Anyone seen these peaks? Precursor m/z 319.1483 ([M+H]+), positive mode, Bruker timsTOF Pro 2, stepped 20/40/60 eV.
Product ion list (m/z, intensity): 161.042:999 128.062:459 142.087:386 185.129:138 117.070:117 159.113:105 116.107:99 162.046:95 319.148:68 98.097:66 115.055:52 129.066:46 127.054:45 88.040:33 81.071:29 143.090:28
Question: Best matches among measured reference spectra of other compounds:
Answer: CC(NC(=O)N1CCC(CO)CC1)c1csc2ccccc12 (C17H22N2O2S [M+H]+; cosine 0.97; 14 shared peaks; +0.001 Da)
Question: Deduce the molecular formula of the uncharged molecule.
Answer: C17H22N2O2S
Question: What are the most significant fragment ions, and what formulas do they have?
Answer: 185.129 C9H17N2O2+; 161.042 C10H9S+; 159.113 C7H15N2O2+; 142.087 C7H12NO2+; 116.107 C6H14NO+; 98.097 C6H12N+
Question: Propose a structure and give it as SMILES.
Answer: CC(NC(=O)N1CCCC(CO)C1)c1csc2ccccc12
